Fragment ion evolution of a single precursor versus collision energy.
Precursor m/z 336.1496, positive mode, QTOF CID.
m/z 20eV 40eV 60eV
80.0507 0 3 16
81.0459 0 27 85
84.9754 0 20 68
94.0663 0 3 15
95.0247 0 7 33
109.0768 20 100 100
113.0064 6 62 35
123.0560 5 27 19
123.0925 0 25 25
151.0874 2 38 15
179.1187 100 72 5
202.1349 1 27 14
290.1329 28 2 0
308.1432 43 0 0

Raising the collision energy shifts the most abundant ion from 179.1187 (C10H15N2O+) to 109.0768 (C6H9N2+).
Question: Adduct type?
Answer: [M+H]+
Question: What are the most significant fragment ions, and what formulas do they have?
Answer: 179.1187 C10H15N2O+; 151.0874 C8H11N2O+; 123.0925 C7H11N2+; 123.0560 C6H7N2O+; 109.0768 C6H9N2+; 95.0247 C4H3N2O+; 94.0663 C6H8N+; 81.0459 C4H5N2+
Question: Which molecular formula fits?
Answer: C15H21N5O2S
Question: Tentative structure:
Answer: CCc1nnsc1C(=O)NC1CCCOC1c1cnn(CC)c1
